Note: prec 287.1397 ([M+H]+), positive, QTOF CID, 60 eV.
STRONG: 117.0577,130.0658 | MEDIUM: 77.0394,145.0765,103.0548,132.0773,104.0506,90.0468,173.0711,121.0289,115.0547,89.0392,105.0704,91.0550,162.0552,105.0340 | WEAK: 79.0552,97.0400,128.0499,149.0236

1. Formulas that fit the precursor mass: C16H18N2O3 (+2.4 ppm), C11H19ClN6O (+5.4 ppm), C11H18F4N2O2 (+6.9 ppm); 30 CHNOPSFCl formulas within 10 ppm
2. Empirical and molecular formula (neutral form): C16H18N2O3
3. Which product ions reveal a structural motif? 105.0340 = benzoyl; 77.0394 = phenyl
4. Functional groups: ester; benzene ring; imidazole
5. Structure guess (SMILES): Cc1c[nH]c(=O)n1-c1ccc(C(=O)OC2CCCC2)cc1
6. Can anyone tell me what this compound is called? cyclopentyl 4-(5-methyl-2-oxo-2,3-dihydro-1H-imidazol-1-yl)benzoate
